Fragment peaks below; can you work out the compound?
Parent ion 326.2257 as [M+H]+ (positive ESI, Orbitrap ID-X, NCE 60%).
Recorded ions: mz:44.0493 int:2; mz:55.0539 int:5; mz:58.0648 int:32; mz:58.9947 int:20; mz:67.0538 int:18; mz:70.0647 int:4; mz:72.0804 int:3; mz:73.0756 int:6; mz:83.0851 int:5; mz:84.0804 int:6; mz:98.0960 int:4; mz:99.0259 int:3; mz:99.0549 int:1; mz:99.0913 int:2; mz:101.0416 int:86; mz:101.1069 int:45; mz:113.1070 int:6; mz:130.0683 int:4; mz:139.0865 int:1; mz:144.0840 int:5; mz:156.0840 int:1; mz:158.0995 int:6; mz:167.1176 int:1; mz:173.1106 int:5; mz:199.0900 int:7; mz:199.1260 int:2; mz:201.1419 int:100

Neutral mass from [M+H]+: 326.2257 - 1.0073 = 325.2184 Da.
At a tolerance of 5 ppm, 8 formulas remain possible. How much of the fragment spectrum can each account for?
C17H31N3OS -1.1 ppm, 100%
C14H29F2N3O3 +2.2 ppm, 31%
C19H32ClNO +3.6 ppm, 21%
C10H28FN9S +3.6 ppm, 97%
C14H32FN3O2S -4.6 ppm, 91%
Tied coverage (C17H31N3OS / C10H28FN9S). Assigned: C17H31N3OS | -1.1 ppm | RDBE 4
Candidate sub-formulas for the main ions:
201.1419 C10H21N2S+, loss of C7H11NO
199.0900 C9H15N2OS+, loss of C8H17N
101.1069 C5H13N2+, loss of C12H19NOS
101.0416 C5H9S+, loss of C12H23N3O
67.0538 C5H7+, loss of C12H25N3OS
58.9947 C2H3S+, loss of C15H29N3O
58.0648 C3H8N+, loss of C14H24N2OS
With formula C17H31N3OS, the structure that explains the spectrum is O=C(NC1CCCCC1)N1CCCN(C2CCSCC2)CC1.
